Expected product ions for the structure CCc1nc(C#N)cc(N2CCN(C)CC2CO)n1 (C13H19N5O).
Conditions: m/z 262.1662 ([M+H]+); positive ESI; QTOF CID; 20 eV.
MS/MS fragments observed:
ions = {
    175.0983: (999, "C9H11N4+"),
    262.1668: (668, "C13H20N5O+"),
    205.1089: (367, "C10H13N4O+"),
    244.1561: (270, "C13H18N5+"),
    231.1245: (239, "C12H15N4O+"),
    88.0766: (61, "C4H10NO+"),
    201.1141: (41, "C11H13N4+"),
    96.0815: (21, "C6H10N+")
}
Ion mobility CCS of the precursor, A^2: 171.8
